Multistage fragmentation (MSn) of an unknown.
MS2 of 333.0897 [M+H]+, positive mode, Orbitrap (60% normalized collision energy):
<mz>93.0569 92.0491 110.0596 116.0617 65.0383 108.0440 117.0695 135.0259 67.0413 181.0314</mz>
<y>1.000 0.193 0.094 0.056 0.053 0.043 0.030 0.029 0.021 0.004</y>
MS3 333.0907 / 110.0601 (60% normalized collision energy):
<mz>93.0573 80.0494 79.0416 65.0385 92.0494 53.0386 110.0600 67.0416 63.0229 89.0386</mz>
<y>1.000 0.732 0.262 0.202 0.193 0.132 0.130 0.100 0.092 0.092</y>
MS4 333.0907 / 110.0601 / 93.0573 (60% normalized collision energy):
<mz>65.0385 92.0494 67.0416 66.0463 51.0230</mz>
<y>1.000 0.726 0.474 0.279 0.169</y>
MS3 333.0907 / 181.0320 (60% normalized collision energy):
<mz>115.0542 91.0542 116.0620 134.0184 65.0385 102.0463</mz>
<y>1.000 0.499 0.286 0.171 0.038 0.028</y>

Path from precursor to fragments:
C16H17N2O4S+, minus C10H9NO3S gives C6H8NO+, minus HO gives C6H7N+
C16H17N2O4S+, minus C7H8N2O2 gives C9H9O2S+
Formula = C16H16N2O4S
Smiles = O=C(NOCc1cccnc1)C1CCS(=O)(=O)c2ccccc21
